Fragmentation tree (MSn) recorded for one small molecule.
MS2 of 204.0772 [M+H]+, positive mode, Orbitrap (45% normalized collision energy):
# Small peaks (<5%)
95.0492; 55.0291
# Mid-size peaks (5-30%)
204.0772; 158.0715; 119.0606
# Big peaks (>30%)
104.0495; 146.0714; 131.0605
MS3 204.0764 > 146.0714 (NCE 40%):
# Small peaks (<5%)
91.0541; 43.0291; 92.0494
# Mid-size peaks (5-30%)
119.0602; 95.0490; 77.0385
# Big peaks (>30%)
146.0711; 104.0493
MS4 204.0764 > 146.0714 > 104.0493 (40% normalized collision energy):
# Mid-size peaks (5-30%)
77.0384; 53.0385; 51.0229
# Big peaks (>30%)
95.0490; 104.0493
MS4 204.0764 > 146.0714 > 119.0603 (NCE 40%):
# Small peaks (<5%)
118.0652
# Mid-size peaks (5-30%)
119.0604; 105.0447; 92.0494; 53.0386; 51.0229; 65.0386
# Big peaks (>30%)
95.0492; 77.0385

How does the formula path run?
C10H10N3O2+ -(C2H2O2)-> C8H8N3+ -(CH2N2)-> C7H6N+
C10H10N3O2+ -(C2H2O2)-> C8H8N3+ -(CHN)-> C7H7N2+
1. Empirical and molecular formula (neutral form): C10H9N3O2
2. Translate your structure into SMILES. O=C(O)Cn1cnc(-c2ccccc2)n1
